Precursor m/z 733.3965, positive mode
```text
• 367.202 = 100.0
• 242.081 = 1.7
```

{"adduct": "[2M+H]+", "formula": "C22H26N2O3", "precursor_ion": "C44H53N4O6+", "fragments": "367.202 C22H27N2O3+", "smiles": "O=C(CN1C(=O)CC2(CCc3ccccc32)C1=O)NCCC1=CCCCC1", "instrument": "Bruker timsTOF Pro 2", "collision_energy": "20 eV", "ccs": "265.8"}
